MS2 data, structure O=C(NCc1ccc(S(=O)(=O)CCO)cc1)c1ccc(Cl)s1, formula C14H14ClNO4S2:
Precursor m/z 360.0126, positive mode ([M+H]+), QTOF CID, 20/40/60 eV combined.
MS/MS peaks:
77.039:10[C6H5+] 91.054:24[C7H7+] 107.049:100 144.951:39[C5H2ClOS+] 199.043:11[C9H11O3S+] 250.009:16[C12H9ClNOS+] 252.025:5[C12H11ClNOS+] 266.004:8 313.971:4[C12H9ClNO3S2+] 360.014:34[C14H15ClNO4S2+]
CCS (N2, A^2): 187.2
